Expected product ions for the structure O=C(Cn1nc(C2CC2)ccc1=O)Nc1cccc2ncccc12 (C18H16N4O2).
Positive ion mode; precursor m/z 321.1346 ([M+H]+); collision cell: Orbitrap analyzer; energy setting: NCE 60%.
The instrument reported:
(91.0538 21)
(92.0491 21)
(93.0570 42)
(94.0648 34)
(120.0439 21) [C7H6NO+]
(121.0519 123)
(122.0596 34)
(145.0757 1000) [C9H9N2+]
(149.0707 355) [C8H9N2O+]
(157.0758 66) [C10H9N2+]
(171.0552 418) [C10H7N2O+]
(185.0709 68) [C11H9N2O+]
